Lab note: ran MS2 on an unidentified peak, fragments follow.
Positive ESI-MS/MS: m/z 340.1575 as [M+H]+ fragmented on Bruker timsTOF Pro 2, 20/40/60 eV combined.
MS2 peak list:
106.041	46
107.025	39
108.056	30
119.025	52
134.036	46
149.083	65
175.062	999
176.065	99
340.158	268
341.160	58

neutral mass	339.1495
fragments	175.062 C8H7N4O+
formula	C18H18FN5O
smiles	Cc1nc2ccc(NC(=O)NC3CC(c4cccc(F)c4)C3)cn2n1
